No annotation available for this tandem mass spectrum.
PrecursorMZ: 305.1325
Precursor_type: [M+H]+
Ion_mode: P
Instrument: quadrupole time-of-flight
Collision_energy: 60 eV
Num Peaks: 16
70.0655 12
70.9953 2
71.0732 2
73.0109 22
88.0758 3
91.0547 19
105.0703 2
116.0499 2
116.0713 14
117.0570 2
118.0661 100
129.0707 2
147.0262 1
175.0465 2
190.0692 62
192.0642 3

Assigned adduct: [M+H]+. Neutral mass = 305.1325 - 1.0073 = 304.1252 Da.
For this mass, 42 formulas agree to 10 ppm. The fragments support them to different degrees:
C7H22FN6O2PS +1.9 ppm, 92%
C16H20N2O2S +2.2 ppm, 99%
C9H17FN8OS +7.3 ppm, 99%
Equal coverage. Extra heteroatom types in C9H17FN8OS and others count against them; C16H20N2O2S stands (+2.2 ppm, RDBE 8).
Proposed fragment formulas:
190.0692 C11H12NS+, loss of C5H9NO2
116.0713 C5H10NO2+, loss of C11H11NS
91.0547 C7H7+, loss of C9H14N2O2S
88.0758 C4H10NO+, loss of C12H11NOS
70.0655 C4H8N+, loss of C12H13NO2S
Annotation: Cc1ccc(-c2nc(C)c(C(C)N(C)CC(=O)O)s2)cc1, C16H20N2O2S
